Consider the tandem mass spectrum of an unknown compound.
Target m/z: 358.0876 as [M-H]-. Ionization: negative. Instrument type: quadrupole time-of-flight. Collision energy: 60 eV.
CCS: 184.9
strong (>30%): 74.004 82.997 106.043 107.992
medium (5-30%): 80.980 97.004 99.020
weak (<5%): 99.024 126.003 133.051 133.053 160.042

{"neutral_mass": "359.0940", "precursor_ion": "C17H16N3O4S-", "fragments": "99.020 C3H3N2O2-; 97.004 C3HN2O2-; 82.997 C4H3S-; 80.980 C4HS-", "formula": "C17H17N3O4S", "rdbe": "11", "groups": "amide, methoxy, benzene ring, thiophene", "smiles": "COc1ccc(CCNC(=O)Cn2nc(-c3cccs3)oc2=O)cc1"}
